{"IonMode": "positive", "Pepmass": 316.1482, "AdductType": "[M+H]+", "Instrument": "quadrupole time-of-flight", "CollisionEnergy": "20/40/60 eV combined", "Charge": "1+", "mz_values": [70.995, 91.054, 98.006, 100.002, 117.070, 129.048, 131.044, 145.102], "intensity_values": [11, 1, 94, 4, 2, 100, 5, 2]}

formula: C17H21N3OS
smiles: CN(Cc1cscn1)C(=O)NCC1CCCc2ccccc21
